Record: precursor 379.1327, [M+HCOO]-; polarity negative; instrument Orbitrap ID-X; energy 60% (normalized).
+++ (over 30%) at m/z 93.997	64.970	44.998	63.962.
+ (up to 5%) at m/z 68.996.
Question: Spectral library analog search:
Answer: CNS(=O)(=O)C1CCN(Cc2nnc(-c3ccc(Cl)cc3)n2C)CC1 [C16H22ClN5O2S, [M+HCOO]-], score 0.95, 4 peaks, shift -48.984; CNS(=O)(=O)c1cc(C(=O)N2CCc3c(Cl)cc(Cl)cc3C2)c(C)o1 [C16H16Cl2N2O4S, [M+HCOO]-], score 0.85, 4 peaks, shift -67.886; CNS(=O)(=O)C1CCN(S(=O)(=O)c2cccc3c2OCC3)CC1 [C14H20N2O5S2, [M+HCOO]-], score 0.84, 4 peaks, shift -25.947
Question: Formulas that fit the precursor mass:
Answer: C15H24F2N2S2 (-1.2 ppm), C17H22N2O3S (-1.8 ppm), C15H16F2N6O (-2.6 ppm), C19H23ClO3 (+2.8 ppm), C12H25F2O6P (-3.5 ppm); 34 CHNOPSFCl formulas within 5 ppm
Question: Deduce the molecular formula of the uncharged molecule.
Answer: C17H22N2O3S
Question: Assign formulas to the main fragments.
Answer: 93.997 CH4NO2S-, 64.970 HO2S-, 63.962 O2S-
Question: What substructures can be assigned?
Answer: amide; sulfonamide; benzene ring; piperidine
Question: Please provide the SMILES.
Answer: CNS(=O)(=O)C1CCN(C(=O)c2ccc3c(c2)CCC=C3)CC1
